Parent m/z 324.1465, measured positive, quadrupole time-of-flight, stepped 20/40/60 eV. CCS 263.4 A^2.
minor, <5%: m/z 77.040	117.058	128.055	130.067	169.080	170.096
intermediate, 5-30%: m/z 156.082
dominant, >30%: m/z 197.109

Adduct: [M+H]+
Formula: C17H17N5O2
Smiles: COC(=O)c1ncn(Cc2nn(-c3ccccc3)c3c2CCC3)n1
